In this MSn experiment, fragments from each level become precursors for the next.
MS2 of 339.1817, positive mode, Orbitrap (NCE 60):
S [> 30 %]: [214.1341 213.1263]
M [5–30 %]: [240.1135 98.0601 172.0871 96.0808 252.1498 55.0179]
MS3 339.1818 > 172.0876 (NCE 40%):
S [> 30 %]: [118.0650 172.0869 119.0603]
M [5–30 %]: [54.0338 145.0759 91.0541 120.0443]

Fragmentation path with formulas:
C19H23N4O2+ -(C9H13NO2)-> C10H10N3+
1. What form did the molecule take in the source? [M+H]+
2. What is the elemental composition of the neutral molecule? C19H22N4O2
3. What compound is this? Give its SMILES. O=C1CCCC(C(=O)Nc2ccc(-c3ncc4n3CCCC4)cc2)N1
